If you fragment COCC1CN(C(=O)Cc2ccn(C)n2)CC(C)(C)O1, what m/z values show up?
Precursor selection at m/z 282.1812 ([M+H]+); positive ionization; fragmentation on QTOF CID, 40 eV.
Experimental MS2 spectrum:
MZ	RelativeIntensity	ion
84.0816	11.2	C5H10N+
86.0972	4.7	C5H12N+
95.0614	100.0	C5H7N2+
108.0812	2.1	C7H10N+
110.0971	5.5	C7H12N+
123.0561	9.9	C6H7N2O+
128.1078	6.9	C7H14NO+
160.1341	10.8	C8H18NO2+
